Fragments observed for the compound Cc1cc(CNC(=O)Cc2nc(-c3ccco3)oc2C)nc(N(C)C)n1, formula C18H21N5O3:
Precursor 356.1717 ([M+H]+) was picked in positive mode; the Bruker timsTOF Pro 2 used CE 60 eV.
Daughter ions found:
69.0346:21 71.0616:6 80.0505:8 82.0664:5 92.0501:5 94.0293:91 94.0656:6 95.0134:100 95.0610:5 107.0610:12 109.0766:8 119.0555:5 123.0924:5 138.1034:11 150.1034:50 162.0559:52 166.1222:5 167.1298:9 190.0509:13
CCS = 188.2
